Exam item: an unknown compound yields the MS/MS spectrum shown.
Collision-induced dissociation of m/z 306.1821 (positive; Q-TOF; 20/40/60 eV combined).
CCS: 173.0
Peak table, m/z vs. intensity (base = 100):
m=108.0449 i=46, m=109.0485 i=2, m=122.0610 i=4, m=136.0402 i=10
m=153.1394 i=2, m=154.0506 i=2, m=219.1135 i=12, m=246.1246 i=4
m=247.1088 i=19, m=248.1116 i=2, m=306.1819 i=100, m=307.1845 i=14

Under [M+H]+, neutral M equals 306.1821 - 1.0073 = 305.1748 Da.
For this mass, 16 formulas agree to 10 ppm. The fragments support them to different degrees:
C9H23N9OS +0.6 ppm, 84%
C16H23N3O3 +2.9 ppm, 87%
C10H24N7O2P +6.3 ppm, 76%
C9H20FN9O2 +7.9 ppm, 76%
Rather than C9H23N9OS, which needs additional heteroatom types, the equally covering C16H23N3O3 is selected (+2.9 ppm, RDBE 7).
Fragment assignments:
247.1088 C13H15N2O3+, loss of C3H9N
246.1246 C13H16N3O2+, loss of C3H8O
219.1135 C12H15N2O2+, loss of C4H9NO
136.0402 C7H6NO2+, loss of C9H18N2O
122.0610 C7H8NO+, loss of C9H16N2O2
108.0449 C6H6NO+, loss of C10H18N2O2
Formula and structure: C16H23N3O3; CCCNC(=O)C1CCCN(C(=O)c2cccc(=O)n2C)C1
